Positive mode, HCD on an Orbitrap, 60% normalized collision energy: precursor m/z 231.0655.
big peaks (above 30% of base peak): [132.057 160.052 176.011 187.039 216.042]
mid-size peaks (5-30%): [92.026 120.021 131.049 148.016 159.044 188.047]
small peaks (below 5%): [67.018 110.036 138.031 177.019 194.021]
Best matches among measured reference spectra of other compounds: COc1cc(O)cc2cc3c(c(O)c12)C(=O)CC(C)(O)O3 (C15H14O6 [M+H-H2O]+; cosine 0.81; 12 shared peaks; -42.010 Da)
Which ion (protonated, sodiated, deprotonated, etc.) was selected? [M+H]+
Top-ranked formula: C13H10O4
Main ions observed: 216.042 C12H8O4+, 187.039 C11H7O3+, 159.044 C10H7O2+
Which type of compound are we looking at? Benzopyrans / 1-benzopyrans
To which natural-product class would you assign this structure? Polyketides > Chromanes > Chromones
Functional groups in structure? methoxy; benzene ring; furan
2D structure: COc1c2ccoc2cc2oc(C)cc(=O)c12
Name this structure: Visnagin
Exam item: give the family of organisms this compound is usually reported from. Apiaceae
